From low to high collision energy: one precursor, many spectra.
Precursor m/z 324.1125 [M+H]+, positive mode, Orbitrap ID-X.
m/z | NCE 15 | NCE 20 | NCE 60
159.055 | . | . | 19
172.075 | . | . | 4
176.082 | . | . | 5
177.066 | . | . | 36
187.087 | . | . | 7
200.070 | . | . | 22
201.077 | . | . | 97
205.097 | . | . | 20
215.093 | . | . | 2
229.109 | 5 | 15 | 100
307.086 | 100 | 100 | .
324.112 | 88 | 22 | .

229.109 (C12H13N4O+) becomes the base peak at high energy, while 307.086 (C13H15N4O3S+) holds that role at low energy.
{"fragments": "307.086 C13H15N4O3S+; 229.109 C12H13N4O+; 201.077 C10H9N4O+; 159.055 C9H7N2O+", "formula": "C13H17N5O3S", "smiles": "CCOc1ccc2nc(NC(N)=NS(C)(=O)=O)nc(C)c2c1", "name": "N-{amino[(6-ethoxy-4-methyl-2-quinazolinyl)amino]methylene}methanesulfonamide"}
